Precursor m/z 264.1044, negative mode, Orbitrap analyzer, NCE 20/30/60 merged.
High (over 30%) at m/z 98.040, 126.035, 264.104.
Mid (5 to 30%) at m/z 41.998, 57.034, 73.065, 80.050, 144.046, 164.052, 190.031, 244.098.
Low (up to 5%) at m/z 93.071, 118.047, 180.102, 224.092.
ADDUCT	[M-H]-
FORMULA	C11H17F2NO4
FRAGMENTS	244.098 C11H15FNO4-, 98.040 C5H5FN-, 73.065 C4H9O-, 57.034 C3H5O-, 41.998 CNO-
GROUPS	carboxylic acid, carbamate, pyrrolidine
SMILES	CC(C)(C)OC(=O)N1CC(F)(F)CC1(C)C(=O)O
